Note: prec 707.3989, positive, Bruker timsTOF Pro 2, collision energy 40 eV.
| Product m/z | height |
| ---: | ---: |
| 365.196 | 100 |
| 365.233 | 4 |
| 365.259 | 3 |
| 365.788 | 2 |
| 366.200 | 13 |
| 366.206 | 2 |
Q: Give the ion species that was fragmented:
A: [2M+Na]+
Q: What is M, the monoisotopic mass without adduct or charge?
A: 342.2056
Q: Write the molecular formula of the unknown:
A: C19H26N4O2
Q: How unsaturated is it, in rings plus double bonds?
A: 9
